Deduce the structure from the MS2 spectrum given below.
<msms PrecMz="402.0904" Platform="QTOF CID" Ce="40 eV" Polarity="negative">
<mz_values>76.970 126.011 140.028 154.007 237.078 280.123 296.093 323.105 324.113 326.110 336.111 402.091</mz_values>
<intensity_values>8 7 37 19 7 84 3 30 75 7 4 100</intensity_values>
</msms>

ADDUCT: [M-H]-
FORMULA: C16H22ClN3O5S
SMILES: COC(=O)N1CCC(CNC(=O)c2ccc(Cl)c(NS(C)(=O)=O)c2)CC1
